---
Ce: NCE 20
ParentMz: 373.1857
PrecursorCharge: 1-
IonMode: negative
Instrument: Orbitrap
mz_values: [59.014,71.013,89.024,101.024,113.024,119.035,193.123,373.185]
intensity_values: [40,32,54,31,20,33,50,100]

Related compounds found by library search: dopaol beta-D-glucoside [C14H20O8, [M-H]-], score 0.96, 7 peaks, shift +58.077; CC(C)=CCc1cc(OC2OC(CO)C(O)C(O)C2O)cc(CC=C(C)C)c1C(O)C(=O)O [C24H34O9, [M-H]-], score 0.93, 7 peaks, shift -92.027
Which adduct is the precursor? [M-H]-
From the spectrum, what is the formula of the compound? C18H30O8
Which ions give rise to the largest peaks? 193.123 C12H17O2-, 119.035 C4H7O4-, 89.024 C3H5O3-, 71.013 C3H3O2-, 59.014 C2H3O2-
Biosynthetic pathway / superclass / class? Fatty acids; Octadecanoids
What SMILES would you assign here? CCC=CCC1C(CC(=O)O)CCC1OC1OC(CO)C(O)C(O)C1O
Natural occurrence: Perilla frutescens
